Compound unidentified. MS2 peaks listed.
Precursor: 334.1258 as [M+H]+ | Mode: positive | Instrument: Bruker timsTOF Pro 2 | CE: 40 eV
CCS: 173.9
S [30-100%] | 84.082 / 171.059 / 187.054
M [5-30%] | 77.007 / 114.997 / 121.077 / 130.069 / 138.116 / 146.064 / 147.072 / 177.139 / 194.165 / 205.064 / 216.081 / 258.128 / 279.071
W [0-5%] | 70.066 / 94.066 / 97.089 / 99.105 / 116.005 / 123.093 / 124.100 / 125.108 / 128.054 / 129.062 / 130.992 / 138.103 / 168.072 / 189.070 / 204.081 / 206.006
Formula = C13H23N3O3S2
Groups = sulfonamide, imidazole
Smiles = CC(C)Cn1cnc(S(=O)(=O)N2CCS(=O)C(C)(C)C2)c1
